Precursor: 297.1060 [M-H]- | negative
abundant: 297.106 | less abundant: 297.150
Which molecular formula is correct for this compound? C17H18N2OS
Double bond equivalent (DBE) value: 10
Instrument: Orbitrap ID-X
Which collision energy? NCE 20%
